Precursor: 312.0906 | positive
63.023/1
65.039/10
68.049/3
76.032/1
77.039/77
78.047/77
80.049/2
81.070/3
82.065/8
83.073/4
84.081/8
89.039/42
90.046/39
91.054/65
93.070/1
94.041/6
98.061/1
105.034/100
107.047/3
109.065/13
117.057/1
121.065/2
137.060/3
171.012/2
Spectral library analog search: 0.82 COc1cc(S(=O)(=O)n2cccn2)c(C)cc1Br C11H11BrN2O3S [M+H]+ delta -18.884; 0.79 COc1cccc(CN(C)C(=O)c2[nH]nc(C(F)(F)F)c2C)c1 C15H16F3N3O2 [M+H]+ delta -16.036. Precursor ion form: [M+H-CH3OH]+. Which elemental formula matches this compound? C15H21NO6S. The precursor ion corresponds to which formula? C14H18NO5S+. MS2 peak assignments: 105.034 C7H5O+; 78.047 C6H6+; 77.039 C6H5+. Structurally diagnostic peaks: 91.054 = benzyl/tropylium; 84.081 = tetrahydropyridinium (piperidine type); 77.039 = phenyl. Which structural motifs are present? carboxylic acid, methoxy, sulfonamide, benzene ring, piperidine. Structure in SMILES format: COCc1ccc(OC)c(S(=O)(=O)N2CCCCC2C(=O)O)c1. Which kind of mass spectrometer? Bruker timsTOF Pro 2. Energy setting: 60 eV. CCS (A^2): 162.6.
